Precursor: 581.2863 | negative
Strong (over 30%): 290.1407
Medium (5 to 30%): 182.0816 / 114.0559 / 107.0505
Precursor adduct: [2M-H]-
Which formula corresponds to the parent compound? C16H21NO4
Sum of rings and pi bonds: 7
What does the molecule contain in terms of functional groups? carboxylic acid, amide, benzene ring, pyrrolidine
Assigned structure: Cc1ccccc1OCCCC(=O)N1CCC(C(=O)O)C1
Instrument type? Bruker timsTOF Pro 2
CE: 20/40/60 eV combined
Collision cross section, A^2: 241.4
